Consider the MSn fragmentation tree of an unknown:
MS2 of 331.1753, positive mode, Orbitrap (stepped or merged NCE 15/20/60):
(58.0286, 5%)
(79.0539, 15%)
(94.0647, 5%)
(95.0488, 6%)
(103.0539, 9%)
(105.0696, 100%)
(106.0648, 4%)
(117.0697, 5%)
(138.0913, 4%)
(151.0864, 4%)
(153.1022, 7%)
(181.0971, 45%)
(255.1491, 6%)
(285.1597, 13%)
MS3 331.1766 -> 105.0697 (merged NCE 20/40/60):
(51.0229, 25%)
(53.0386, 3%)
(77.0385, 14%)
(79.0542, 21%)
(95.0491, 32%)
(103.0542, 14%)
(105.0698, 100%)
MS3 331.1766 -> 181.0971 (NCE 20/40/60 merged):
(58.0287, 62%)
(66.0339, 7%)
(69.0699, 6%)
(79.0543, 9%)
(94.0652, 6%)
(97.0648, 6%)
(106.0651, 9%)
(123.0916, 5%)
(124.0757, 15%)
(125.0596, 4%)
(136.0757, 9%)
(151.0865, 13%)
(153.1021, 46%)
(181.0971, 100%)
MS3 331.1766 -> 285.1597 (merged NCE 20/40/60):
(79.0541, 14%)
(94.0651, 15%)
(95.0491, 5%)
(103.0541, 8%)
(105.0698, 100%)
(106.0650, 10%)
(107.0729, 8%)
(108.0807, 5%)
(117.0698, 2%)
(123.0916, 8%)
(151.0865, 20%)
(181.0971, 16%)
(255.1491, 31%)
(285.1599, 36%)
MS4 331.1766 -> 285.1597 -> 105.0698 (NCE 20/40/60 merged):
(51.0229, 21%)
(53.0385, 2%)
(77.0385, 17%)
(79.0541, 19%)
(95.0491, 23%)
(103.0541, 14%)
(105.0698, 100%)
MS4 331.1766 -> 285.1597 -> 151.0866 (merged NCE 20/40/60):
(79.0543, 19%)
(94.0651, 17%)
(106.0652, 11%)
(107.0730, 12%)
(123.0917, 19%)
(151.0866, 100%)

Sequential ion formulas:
C17H23N4O3+ -(C9H14N4O3)-> C8H9+
C17H23N4O3+ -(H2N2O)-> C17H21N2O2+ -(C9H12N2O2)-> C8H9+
C17H23N4O3+ -(H2N2O)-> C17H21N2O2+ -(C9H10O)-> C8H11N2O+
Question: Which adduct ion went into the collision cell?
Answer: [M+H]+
Question: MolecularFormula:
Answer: C17H22N4O3
Question: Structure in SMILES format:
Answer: CC(NC(=O)Cn1cc(C2(O)CCOCC2)nn1)c1ccccc1
